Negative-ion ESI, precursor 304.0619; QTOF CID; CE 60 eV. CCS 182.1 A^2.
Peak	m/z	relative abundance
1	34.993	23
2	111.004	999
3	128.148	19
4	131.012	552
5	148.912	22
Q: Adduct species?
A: [M-H]-
Q: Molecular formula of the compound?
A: C13H14F3NO2S
Q: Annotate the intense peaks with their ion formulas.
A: 131.012 C6H2F3-, 111.004 C6HF2-
Q: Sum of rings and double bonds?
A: 6
Q: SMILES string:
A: N(CC1(O)CCSCC1)C(=O)c1c(F)ccc(F)c1F
